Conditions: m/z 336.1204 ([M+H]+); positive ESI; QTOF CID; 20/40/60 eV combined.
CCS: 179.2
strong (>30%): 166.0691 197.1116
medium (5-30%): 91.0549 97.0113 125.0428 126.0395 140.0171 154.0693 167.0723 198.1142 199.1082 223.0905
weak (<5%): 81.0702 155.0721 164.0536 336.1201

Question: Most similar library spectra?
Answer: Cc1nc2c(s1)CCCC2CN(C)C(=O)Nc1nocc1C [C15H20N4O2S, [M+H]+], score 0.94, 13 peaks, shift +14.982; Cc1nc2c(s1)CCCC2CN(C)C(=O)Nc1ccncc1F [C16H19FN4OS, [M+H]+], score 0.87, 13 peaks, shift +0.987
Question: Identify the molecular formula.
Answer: C16H21N3OS2
Question: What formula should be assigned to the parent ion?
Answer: C16H22N3OS2+
Question: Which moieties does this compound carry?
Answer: urea; thiophene; thiazole
Question: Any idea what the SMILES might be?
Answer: c12sc(C)nc1C(CN(C)C(=O)Nc1cscc1C)CCC2
